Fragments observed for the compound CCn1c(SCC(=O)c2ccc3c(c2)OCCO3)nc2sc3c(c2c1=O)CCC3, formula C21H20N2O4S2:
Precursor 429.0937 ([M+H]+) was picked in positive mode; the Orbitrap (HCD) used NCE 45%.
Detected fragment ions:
219.0588 : 100 <C11H11N2OS+>, 149.0595 : 22 <C9H9O2+>, 206.0269 : 22, 191.0272 : 14 <C9H7N2OS+>, 293.0413 : 13 <C13H13N2O2S2+>,
178.0322 : 13, 196.0427 : 11, 163.0388 : 9 <C9H7O3+>, 265.0098 : 6 <C11H9N2O2S2+>, 178.0620 : 4 <C10H10O3+>,
383.0531 : 4 <C19H15N2O3S2+>, 207.9888 : 4 <C9H6NOS2+>, 237.0149 : 3 <C10H9N2OS2+>, 429.0915 : 2 <C21H21N2O4S2+>
